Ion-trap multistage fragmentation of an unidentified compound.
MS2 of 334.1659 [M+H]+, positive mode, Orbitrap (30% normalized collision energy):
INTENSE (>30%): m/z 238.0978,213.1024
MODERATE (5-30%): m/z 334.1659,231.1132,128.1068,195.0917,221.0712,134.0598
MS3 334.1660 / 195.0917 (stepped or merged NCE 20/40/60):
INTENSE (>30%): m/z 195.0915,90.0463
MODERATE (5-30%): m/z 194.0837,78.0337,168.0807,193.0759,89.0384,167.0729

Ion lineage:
C19H20N5O+, minus C6H9N3O gives C13H11N2+
formula	C19H19N5O
smiles	Cc1cc(C)n(Cc2cccc(C(=O)NN=Cc3cccnc3)c2)n1
